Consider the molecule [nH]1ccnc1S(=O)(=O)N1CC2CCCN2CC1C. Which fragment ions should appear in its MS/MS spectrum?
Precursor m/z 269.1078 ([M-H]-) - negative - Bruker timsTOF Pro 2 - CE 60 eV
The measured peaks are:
- mid-size peaks (5–30 %): 65.015 [C3HN2-]
- big peaks (> 30 %): 82.018, 66.022 [C3H2N2-]
Collision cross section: 158.5
